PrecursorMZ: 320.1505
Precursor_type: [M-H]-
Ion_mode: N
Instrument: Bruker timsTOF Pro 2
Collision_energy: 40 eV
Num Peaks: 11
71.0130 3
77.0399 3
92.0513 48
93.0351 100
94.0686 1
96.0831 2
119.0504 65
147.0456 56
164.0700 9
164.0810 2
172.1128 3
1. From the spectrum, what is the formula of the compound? C17H23NO5
2. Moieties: carboxylic acid, amide, methoxy, benzene ring, piperidine
3. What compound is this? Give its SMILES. COCC1(C(=O)O)CCN(C(=O)C(C)Oc2ccccc2)CC1
